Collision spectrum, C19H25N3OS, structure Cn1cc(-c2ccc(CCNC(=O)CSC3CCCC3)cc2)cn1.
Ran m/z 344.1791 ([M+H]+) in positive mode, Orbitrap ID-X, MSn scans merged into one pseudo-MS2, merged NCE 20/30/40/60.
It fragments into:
**big peaks (above 30% of base peak)** 185.1072 [C12H13N2+], 276.1167 [C14H18N3OS+]
**mid-size peaks (5-30%)** 115.0542, 117.0697, 143.0728 [C10H9N+], 144.0805 [C10H10N+], 202.1337 [C12H16N3+], 344.1784 [C19H26N3OS+]
